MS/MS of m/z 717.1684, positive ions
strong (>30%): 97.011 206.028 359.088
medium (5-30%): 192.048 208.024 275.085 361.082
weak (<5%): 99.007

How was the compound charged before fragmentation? [2M+H]+. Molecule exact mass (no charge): 358.0810. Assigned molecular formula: C18H18N2O2S2. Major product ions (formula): 275.085 C14H15N2O2S+; 206.028 C10H8NO2S+; 97.011 C5H5S+. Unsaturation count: 11. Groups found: amide; lactam; thioether; benzene ring; thiophene. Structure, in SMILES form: C=CCN(Cc1cccs1)C(=O)c1ccc2c(c1)NC(=O)CCS2. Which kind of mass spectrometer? Bruker timsTOF Pro 2. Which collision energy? 40 eV. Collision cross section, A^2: 258.2.
